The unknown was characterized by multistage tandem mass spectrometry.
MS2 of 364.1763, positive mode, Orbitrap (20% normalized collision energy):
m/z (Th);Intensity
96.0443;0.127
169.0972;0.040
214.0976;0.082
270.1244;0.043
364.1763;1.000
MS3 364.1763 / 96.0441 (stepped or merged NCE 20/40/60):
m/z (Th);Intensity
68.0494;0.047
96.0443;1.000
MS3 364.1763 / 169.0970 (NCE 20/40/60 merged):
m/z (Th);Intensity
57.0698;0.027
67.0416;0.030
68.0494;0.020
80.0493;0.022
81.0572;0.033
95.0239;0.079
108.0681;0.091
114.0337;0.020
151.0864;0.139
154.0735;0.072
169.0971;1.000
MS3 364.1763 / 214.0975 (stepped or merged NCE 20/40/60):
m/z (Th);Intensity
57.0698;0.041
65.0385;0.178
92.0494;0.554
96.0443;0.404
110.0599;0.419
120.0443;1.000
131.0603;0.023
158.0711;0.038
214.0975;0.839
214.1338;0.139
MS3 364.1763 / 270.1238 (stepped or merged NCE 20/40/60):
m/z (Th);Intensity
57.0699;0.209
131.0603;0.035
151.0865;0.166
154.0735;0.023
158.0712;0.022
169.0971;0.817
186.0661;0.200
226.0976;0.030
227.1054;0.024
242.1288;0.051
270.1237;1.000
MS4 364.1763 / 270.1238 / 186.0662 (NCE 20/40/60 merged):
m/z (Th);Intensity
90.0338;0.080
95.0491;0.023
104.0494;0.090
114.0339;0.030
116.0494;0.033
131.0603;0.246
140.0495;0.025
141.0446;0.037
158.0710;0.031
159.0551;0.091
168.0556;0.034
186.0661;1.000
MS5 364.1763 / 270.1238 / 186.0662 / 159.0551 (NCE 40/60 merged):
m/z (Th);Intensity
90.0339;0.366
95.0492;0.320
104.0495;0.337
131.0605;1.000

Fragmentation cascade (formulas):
C20H22N5O2+, minus C8H10N2O gives C12H12N3O+
C20H22N5O2+, minus C5H6N2 gives C15H16N3O2+, minus C5H8O gives C10H8N3O+, minus CHN gives C9H7N2O+
Q: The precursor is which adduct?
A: [M+H]+
Q: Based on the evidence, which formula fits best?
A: C20H21N5O2
Q: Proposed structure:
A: N(C(=O)c1cc(C(C)(C)C)[nH]n1)c1cccc(C(=O)Nc2ccncc2)c1
